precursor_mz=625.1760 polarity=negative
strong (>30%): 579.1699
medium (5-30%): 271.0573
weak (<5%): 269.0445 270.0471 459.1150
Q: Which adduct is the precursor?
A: [M+HCOO]-
Q: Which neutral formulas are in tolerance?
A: C25H35Cl2F5O5 (-0.6 ppm), C19H36N2O16S (-1.3 ppm), C27H32O14 (-2.4 ppm); 381 CHNOPSFCl formulas within 5 ppm
Q: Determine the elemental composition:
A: C27H32O14
Q: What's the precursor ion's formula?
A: C28H33O16-
Q: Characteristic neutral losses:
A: CH2O2 (formic acid from the adduct) to 579.1699
Q: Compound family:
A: Flavonoid glycosides
Q: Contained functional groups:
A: ketone, phenol, alcohol, glycoside, benzene ring
Q: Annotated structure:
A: CC1OC(OCC2OC(Oc3cc(O)c4c(c3)OC(c3ccc(O)cc3)CC4=O)C(O)C(O)C2O)C(O)C(O)C1O
Q: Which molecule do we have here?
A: Naringenin-7-O-rutinoside
Q: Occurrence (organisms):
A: Citrus reticulata, Citrus deliciosa and others
Q: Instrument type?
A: Orbitrap ID-X
Q: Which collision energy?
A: NCE 20%
